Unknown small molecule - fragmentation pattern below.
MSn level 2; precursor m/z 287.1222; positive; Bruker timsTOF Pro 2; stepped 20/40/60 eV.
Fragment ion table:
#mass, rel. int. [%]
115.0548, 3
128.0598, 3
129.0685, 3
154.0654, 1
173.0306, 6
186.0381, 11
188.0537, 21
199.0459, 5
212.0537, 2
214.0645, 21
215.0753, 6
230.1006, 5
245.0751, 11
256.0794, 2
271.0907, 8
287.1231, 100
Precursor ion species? [M+H]+. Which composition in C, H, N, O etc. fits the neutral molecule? C16H18N2OS. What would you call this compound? N-methyl-2-{2-[4-(propan-2-yl)phenyl]ethenyl}-1,3-thiazole-5-carboxamide. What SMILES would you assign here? CNC(=O)c1cnc(C=Cc2ccc(C(C)C)cc2)s1.
